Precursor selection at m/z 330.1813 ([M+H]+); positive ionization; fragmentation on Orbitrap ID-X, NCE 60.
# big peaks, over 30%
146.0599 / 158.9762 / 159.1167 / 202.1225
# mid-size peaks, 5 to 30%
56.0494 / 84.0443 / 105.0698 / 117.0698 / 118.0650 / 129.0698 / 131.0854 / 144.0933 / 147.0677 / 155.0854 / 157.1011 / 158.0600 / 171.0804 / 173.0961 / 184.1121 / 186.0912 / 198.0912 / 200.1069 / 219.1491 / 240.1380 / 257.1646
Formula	C18H23N3O3
Name	Lenalidomide-C5-NH2
Smiles	NCCCCCc1cccc2c1CN(C1CCC(=O)NC1=O)C2=O
